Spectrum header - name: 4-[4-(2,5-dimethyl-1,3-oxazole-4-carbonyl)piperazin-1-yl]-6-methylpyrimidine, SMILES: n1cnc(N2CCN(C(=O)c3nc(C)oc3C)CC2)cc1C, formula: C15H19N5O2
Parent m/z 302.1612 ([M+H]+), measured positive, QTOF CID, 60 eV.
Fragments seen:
BEGIN PEAKS
82.029 (81%) "C4H4NO+"
92.050 (10%)
96.045 (11%) "C5H6NO+"
108.045 (13%) "C6H6NO+"
109.076 (13%) "C6H9N2+"
123.056 (12%) "C6H7N2O+"
124.040 (100%) "C6H6NO2+"
136.087 (10%) "C7H10N3+"
END PEAKS
Ion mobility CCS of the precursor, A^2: 177.4
